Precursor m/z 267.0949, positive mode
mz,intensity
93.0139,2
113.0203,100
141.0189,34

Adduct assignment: [M+H]+
Candidate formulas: C8H18N4O2S2 (+1.9 ppm), C13H12F2N2O2 (+3.5 ppm), C10H16ClF5 (+5.8 ppm); 25 CHNOPSFCl formulas within 10 ppm
Q: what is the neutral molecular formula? C13H12F2N2O2
Composition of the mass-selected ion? C13H13F2N2O2+
Assign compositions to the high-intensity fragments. 113.0203 C6H3F2+
What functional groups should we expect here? amide, benzene ring, aryl fluoride
Identify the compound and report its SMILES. Cc1cc(CN(C)C(=O)c2cc(F)ccc2F)no1
What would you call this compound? 2,5-difluoro-N-methyl-N-[(5-methyl-1,2-oxazol-3-yl)methyl]benzamide
Which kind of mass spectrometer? Bruker timsTOF Pro 2
Energy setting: 60 eV
CCS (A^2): 153.0
